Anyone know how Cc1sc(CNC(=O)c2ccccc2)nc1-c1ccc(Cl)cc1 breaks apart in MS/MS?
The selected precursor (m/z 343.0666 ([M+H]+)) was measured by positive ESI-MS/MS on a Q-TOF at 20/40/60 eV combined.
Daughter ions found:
```text
peak 343.0671 0.44 C18H16ClN2OS+
peak 222.0148 0.77 C11H9ClNS+
peak 187.0456 0.06 C11H9NS+
peak 182.9933 0.10
peak 181.9958 0.55
peak 180.9881 0.11
peak 147.0272 0.09
peak 138.0234 0.05
peak 105.0338 1.00 C7H5O+
peak 77.0387 0.57 C6H5+
```
CCS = 182.9
